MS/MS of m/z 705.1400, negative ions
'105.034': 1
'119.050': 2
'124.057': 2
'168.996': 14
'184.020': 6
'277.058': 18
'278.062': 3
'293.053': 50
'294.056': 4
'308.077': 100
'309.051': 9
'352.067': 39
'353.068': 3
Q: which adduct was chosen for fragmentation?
[2M-H]-
Candidate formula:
C16H16FNO5S
Which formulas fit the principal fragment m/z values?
168.996 C7H5O3S-
In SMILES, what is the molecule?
O=S(=O)(Nc1cc(C)ccc1F)c1cc(CC(=O)O)ccc1OC
MS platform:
Bruker timsTOF Pro 2
CE:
20/40/60 eV combined
CCS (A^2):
235.6
